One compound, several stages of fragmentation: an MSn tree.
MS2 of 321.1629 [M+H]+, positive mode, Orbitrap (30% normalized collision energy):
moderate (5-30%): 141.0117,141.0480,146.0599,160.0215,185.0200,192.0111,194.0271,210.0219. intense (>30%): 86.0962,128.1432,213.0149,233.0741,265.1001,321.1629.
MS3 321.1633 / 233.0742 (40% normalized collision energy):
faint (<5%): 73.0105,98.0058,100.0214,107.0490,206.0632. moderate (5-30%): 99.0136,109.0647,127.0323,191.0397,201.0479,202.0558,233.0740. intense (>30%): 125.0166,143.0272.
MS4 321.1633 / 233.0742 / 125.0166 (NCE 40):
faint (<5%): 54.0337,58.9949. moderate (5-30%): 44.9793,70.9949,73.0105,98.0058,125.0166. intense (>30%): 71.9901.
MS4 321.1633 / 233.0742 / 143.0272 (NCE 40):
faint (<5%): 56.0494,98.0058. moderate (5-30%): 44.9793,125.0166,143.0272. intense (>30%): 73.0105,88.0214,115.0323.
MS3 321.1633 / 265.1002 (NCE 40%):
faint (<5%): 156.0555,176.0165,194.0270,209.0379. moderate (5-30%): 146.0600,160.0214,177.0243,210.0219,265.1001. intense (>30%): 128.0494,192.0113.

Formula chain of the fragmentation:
C17H25N2O2S+, minus C5H12O gives C12H13N2OS+
C17H25N2O2S+, minus C4H8 gives C13H17N2O2S+
Proposed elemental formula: C17H24N2O2S. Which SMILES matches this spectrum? CCCCN(CCCC)S(=O)(=O)c1cccc2cccnc12.
